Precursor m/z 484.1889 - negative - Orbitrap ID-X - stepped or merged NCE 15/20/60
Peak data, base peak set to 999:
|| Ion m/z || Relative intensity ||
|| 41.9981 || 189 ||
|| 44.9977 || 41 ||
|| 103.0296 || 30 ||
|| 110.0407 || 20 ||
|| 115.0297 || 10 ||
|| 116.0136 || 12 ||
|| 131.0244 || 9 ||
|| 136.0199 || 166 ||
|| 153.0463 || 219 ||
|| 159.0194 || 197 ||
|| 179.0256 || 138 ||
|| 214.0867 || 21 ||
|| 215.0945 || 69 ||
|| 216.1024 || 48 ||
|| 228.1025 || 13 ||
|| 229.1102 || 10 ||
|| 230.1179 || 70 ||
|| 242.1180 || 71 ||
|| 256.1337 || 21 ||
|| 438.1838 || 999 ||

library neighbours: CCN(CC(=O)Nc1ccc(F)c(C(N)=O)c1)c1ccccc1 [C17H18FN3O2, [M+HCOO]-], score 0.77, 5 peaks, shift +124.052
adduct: [M+HCOO]-
neutral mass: 439.1907
candidate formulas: C24H26FN3O4 (-0.1 ppm), C22H28F3N3OS (+0.4 ppm), C16H30FN5O6S (+1.4 ppm); 76 CHNOPSFCl formulas within 5 ppm
formula: C24H26FN3O4
diagnostic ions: 41.9981 = cyanate
smiles: c1(NC(=O)N2CC3(CCCC3)c3cc4c(cc3C2C)OCCO4)ccc(F)c(C(N)=O)c1
